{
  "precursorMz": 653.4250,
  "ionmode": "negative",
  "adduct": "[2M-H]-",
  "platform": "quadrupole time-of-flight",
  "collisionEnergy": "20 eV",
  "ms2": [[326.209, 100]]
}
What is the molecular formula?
C16H29N3O4
Write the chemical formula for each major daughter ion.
326.209 C16H28N3O4-
